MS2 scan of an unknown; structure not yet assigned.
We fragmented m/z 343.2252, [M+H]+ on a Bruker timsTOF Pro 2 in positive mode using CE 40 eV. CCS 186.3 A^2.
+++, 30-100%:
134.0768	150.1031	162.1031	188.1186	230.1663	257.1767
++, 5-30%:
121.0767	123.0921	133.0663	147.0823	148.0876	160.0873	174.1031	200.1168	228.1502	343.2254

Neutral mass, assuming [M+H]+: 343.2252 - 1.0073 = 342.2179 Da.
Q: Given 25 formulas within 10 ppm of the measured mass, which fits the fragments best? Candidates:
C15H27FN6O2 -0.1 ppm, 53%
C18H26N6O +3.3 ppm, 78%
C15H30N6OS -6.6 ppm, 60%
Best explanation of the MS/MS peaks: C18H26N6O (+3.3 ppm, RDBE 9).
Here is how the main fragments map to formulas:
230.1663 C14H20N3+, loss of C4H7N3O
188.1186 C11H14N3+, loss of C7H13N3O
174.1031 C10H12N3+, loss of C8H15N3O
162.1031 C9H12N3+, loss of C9H15N3O
160.0873 C9H10N3+, loss of C9H17N3O
150.1031 C8H12N3+, loss of C10H15N3O
148.0876 C8H10N3+, loss of C10H17N3O
123.0921 C7H11N2+, loss of C11H16N4O
121.0767 C7H9N2+, loss of C11H18N4O
Substructure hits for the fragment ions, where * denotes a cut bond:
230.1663 *C1CN(c2nccnc2C(C)C)CC1C1CC1
162.1031 *CN(C*)c1nccnc1C(C)C
123.0921 *c1nccnc1C(C)C
121.0767 *c1nccnc1C(C)C
Verdict: COCc1n[nH]c(C2CN(c3nccnc3C(C)C)CC2C2CC2)n1 (formula C18H26N6O).
Closely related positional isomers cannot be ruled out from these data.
